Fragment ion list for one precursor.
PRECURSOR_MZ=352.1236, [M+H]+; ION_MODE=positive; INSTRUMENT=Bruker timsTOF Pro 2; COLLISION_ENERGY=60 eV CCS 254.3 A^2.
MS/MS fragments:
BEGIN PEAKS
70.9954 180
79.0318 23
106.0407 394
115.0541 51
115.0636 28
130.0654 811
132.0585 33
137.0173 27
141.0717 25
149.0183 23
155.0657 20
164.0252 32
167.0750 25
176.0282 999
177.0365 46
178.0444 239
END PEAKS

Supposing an [M+H]+ ion, M works out to 352.1236 - 1.0073 = 351.1163 Da.
Considering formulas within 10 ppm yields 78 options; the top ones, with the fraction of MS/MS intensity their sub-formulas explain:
C15H18FN5O2S -0.6 ppm, 100%
C13H20F2N3O4P +1.1 ppm, 98%
C12H16F3N5O4 +2.5 ppm, 97%
C18H17N5OS +2.7 ppm, 100%
C12H19F2N5O3S -3.8 ppm, 98%
Candidate C18H17N5OS preferred (+2.7 ppm, RDBE 13); candidates such as C15H18FN5O2S achieve the same coverage only with more heteroatom kinds.
Consistent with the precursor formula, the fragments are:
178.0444 C8H8N3S+, loss of C10H10N2O
176.0282 C8H6N3S+, loss of C10H12N2O
130.0654 C9H8N+, loss of C9H10N4OS
115.0541 C9H7+, loss of C9H11N5OS
Annotated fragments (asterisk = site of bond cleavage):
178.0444 *Cc1csc(-c2ncccn2)n1
176.0282 *Cc1csc(-c2ncccn2)n1
130.0654 *C1Cc2ccccc2CN1*
The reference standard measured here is (3S)-2-{[2-(pyrimidin-2-yl)-1,3-thiazol-4-yl]methyl}-1,2,3,4-tetrahydroisoquinoline-3-carboxamide, C18H17N5OS, NC(=O)C1Cc2ccccc2CN1Cc1csc(-c2ncccn2)n1.
The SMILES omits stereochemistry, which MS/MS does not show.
